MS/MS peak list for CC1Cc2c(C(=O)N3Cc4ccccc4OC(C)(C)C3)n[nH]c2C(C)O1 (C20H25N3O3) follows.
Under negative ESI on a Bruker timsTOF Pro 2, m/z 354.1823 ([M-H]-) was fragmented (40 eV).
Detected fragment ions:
107.0620	0.73 [C6H7N2-]
151.0878	0.10 [C8H11N2O-]
185.0433	0.10
204.1143	1.00 [C11H14N3O-]
248.1406	0.53 [C13H18N3O2-]
CCS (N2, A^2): 190.8
